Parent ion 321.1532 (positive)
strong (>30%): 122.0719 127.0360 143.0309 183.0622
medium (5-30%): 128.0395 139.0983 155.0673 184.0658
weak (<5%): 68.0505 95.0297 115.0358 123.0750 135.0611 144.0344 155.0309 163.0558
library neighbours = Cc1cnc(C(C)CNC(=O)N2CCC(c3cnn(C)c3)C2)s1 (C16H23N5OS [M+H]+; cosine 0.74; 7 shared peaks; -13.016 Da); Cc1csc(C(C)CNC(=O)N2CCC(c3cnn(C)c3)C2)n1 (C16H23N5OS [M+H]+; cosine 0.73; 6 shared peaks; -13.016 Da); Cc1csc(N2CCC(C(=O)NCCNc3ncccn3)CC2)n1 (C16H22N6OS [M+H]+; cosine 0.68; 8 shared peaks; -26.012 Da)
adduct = [M+H]+
formula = C16H18F2N4O
smiles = Fc1cc(F)c2c(c1)OCCCC2NCc1nc(C2CC2)n[nH]1
name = N-[(3-cyclopropyl-1H-1,2,4-triazol-5-yl)methyl]-6,8-difluoro-2,3,4,5-tetrahydro-1-benzoxepin-5-amine
instrument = Bruker timsTOF Pro 2
collision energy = 40 eV
ccs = 174.2
